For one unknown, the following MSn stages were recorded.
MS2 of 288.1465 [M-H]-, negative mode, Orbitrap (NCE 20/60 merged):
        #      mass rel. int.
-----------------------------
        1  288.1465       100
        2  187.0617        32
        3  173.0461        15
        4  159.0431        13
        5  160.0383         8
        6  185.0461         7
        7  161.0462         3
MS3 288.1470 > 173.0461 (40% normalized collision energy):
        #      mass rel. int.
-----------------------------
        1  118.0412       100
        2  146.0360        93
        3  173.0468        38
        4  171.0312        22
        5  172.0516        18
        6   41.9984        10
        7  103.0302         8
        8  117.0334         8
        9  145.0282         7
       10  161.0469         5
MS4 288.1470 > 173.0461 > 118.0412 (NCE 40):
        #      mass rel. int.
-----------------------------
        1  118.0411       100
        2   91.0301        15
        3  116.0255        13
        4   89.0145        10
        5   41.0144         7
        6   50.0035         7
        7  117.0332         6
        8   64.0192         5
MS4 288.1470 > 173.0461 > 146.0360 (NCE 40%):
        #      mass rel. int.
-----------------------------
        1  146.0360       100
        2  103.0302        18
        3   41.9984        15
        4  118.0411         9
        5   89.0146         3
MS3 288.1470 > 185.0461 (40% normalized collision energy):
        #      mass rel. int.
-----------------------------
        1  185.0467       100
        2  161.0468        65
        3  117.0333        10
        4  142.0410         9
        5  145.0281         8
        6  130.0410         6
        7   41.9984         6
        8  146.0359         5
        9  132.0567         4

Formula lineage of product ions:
C14H18N5O2- -(C6H13NO)-> C8H5N4O- -(C2HNO)-> C6H4N3-
C14H18N5O2- -(C6H13NO)-> C8H5N4O- -(CHN)-> C7H4N3O-
C14H18N5O2- -(C5H13NO)-> C9H5N4O-
{"formula": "C14H19N5O2", "smiles": "COCCN1CCN(c2nccc3c(=O)[nH]cnc23)CC1"}
